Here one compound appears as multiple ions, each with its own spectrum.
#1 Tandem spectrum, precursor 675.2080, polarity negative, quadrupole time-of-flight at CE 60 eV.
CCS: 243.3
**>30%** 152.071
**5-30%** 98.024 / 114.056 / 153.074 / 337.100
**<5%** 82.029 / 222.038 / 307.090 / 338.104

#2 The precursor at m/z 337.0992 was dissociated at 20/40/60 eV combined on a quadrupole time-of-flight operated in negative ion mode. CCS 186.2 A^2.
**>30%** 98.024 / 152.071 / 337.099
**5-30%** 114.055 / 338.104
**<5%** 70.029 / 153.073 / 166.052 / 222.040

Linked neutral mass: 338.1076 from 675.2080 as [2M-H]-; 338.1065 from 337.0992 as [M-H]-
Formula: C16H16F2N2O4
Fragments: from the [2M-H]- precursor, 337.100 C16H15F2N2O4-; 152.071 C8H10NO2-; 114.056 C5H8NO2-; 98.024 C4H4NO2-
Smiles: O=C(O)C1CCN(C(=O)C2CC(=O)N(c3ccc(F)cc3F)C2)C1
